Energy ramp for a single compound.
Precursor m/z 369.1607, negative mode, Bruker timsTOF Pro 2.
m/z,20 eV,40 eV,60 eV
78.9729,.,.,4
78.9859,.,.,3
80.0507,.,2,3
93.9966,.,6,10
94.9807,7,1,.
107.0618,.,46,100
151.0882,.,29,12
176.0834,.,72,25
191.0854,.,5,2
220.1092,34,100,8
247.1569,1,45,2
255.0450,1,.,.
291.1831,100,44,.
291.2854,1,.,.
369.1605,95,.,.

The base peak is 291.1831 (C15H23N4O2-) when the collision energy is low and 107.0618 (C6H7N2-) when it is high.
Question: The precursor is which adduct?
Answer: [M-H]-
Question: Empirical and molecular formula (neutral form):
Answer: C16H26N4O4S
Question: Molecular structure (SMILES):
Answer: CC1Cc2c(C(=O)N3CCN(S(C)(=O)=O)CC3(C)C)n[nH]c2C(C)O1
